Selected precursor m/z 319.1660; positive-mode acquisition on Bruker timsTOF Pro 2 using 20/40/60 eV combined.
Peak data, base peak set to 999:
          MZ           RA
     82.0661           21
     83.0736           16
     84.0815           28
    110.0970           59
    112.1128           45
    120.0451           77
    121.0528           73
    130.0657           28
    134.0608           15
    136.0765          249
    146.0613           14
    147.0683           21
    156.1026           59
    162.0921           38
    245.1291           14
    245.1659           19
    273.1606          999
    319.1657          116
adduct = [M+H]+
formula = C17H22N2O4
smiles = COc1ccccc1N1CCC(N2CCCCC2C(=O)O)C1=O
